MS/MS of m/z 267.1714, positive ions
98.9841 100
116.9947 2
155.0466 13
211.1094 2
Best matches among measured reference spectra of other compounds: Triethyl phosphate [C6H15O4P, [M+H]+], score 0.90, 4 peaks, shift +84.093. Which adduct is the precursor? [M+H]+. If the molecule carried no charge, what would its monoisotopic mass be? 266.1647. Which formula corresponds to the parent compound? C12H27O4P. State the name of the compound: Tributyl phosphate. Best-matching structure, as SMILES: CCCCOP(=O)(OCCCC)OCCCC. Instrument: Orbitrap ID-X. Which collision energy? NCE 20.
